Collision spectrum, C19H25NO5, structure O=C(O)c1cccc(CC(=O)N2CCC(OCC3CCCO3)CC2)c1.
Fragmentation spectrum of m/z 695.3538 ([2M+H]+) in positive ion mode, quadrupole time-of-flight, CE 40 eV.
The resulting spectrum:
348.182: 100 = C19H26NO5+
330.171: 4 = C19H24NO4+
246.113: 41 = C14H16NO3+
228.103: 5 = C14H14NO2+
84.082: 5 = C5H10N+
CCS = 256.9
